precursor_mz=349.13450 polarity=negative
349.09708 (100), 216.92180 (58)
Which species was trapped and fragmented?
[M-H]-
Formulas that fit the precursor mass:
C16H22N4O3S (+1.5 ppm), C14H24FN2O5P (+3.1 ppm), C11H23ClN8OS (+3.9 ppm), C12H21F2N6O2P (-4.0 ppm), C13H21ClF2N6O (-4.5 ppm); 33 CHNOPSFCl formulas within 5 ppm
Empirical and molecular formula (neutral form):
C16H22N4O3S
Instrument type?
Orbitrap ID-X
Energy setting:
NCE 20/45/60 merged
